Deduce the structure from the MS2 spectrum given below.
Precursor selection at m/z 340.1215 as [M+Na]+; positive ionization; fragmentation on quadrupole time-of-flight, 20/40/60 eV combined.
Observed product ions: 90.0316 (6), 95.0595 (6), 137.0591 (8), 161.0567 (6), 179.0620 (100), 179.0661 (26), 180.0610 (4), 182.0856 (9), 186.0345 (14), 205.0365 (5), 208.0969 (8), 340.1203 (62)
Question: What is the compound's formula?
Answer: C15H19N5OS
Question: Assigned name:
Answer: 1-(2-cyclopropylpyrimidin-5-yl)-3-[2-(5-methyl-1,3-thiazol-2-yl)propyl]urea
Question: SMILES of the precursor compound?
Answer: Cc1cnc(C(C)CNC(=O)Nc2cnc(C3CC3)nc2)s1
